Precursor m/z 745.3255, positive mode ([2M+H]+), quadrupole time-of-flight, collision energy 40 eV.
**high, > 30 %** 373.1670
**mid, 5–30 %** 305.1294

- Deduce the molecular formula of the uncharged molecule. C22H20N4O2
- Looking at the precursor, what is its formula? C44H41N8O4+
- Major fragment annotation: 373.1670 C22H21N4O2+; 305.1294 C19H17N2O2+
- Predicted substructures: amide; lactam; benzene ring; pyrrolidine; imidazole
- Which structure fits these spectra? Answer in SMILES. O=C(c1ccc(Cn2ccnc2)cc1)N1CCC2(C1)C(=O)Nc1ccccc12
